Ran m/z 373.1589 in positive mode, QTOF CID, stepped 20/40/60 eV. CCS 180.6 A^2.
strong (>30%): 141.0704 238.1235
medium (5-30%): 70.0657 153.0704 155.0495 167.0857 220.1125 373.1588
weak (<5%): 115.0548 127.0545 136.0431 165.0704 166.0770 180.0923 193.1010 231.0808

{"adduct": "[M+H]+", "neutral_mass": "372.1508", "formula": "C20H24N2O3S", "smiles": "O=C(NC1CCS(=O)(=O)C1)N1CCCC1Cc1cccc2ccccc12", "name": "N-(1,1-dioxo-1lambda6-thiolan-3-yl)-2-[(naphthalen-1-yl)methyl]pyrrolidine-1-carboxamide"}
